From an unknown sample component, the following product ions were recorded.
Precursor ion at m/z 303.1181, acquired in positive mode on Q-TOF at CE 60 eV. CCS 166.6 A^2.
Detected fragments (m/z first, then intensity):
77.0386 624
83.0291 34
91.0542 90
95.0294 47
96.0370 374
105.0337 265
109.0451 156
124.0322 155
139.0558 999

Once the [M+H]+ adduct is accounted for, M = 303.1181 - 1.0073 = 302.1108 Da.
Candidates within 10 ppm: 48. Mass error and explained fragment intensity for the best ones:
C21H15FO +0.4 ppm, 100%
C13H19FN2O3S +2.6 ppm, 100%
C18H16F2O2 -3.4 ppm, 100%
Coverage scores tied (C13H19FN2O3S, C21H15FO); formula set to C13H19FN2O3S (+2.6 ppm, RDBE 5).
The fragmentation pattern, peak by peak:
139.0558 C8H8FO+, loss of C5H12N2O2S
124.0322 C7H5FO+, loss of C6H15N2O2S
109.0451 C7H6F+, loss of C6H14N2O3S; fluorobenzyl
105.0337 C7H5O+, loss of C6H15FN2O2S
96.0370 C6H5F+, loss of C7H15N2O3S
95.0294 C6H4F+, loss of C7H16N2O3S
91.0542 C7H7+, loss of C6H13FN2O3S; benzyl/tropylium
83.0291 C5H4F+, loss of C8H16N2O3S
77.0386 C6H5+, loss of C7H15FN2O3S; phenyl
These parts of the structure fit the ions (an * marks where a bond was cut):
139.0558 *Cc1ccc(OC)c(F)c1
124.0322 *c1ccc(OC)c(F)c1
109.0451 *Cc1ccc(*)c(F)c1
105.0337 *c1ccc(OC)c(*)c1
Assigned: 1-[(3-fluoro-4-methoxyphenyl)methyl]-N-methylpyrrolidine-3-sulfonamide / C13H19FN2O3S / CNS(=O)(=O)C1CCN(Cc2ccc(OC)c(F)c2)C1
